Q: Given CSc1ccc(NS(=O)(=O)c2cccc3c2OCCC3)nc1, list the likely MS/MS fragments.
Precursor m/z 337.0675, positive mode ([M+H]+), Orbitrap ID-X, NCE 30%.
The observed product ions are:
w, 0-5%	337.067, 133.064, 181.031, 161.070, 125.016
m, 5-30%	197.026, 215.037, 149.059, 105.033, 105.069
s, 30-100%	140.040
